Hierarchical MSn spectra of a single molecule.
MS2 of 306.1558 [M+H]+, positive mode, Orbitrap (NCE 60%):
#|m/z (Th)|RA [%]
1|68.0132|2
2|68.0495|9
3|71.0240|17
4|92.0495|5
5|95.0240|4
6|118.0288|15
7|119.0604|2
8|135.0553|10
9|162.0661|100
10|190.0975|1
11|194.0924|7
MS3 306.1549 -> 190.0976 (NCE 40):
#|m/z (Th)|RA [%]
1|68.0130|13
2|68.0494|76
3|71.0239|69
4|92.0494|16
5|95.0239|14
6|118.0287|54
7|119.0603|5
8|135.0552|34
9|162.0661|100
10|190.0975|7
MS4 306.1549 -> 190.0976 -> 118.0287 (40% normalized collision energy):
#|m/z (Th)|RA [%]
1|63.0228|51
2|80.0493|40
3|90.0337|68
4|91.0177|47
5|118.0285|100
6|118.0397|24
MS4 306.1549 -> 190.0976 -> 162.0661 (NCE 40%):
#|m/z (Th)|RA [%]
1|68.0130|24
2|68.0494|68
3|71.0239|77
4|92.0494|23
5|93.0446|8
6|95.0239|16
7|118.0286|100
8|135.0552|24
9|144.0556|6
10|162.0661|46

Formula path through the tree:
C14H20N5O3+ -(C4H8N2O2)-> C10H12N3O+ -(C3H8N2)-> C7H4NO+
C14H20N5O3+ -(C4H8N2O2)-> C10H12N3O+ -(C2H4)-> C8H8N3O+
- Provide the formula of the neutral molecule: C14H19N5O3
- Which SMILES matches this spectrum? CCOc1cc(N2CC(OC)CC2c2nnc(C)o2)ncn1
